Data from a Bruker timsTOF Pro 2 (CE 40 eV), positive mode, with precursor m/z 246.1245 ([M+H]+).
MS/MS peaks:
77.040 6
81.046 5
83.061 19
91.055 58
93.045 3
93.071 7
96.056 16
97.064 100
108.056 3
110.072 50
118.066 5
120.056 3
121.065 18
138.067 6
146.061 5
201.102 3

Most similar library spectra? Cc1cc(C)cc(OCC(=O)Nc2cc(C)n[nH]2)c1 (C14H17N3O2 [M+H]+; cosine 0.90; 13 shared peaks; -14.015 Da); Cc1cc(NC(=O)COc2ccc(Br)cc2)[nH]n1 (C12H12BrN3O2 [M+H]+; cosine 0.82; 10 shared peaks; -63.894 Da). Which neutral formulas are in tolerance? C8H18F3N3S (-0.5 ppm), C10H16FN3O3 (-1.4 ppm), C13H15N3O2 (+3.3 ppm); 10 CHNOPSFCl formulas within 10 ppm. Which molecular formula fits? C13H15N3O2. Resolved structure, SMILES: Cc1cccc(OCC(=O)Nc2cc(C)n[nH]2)c1.
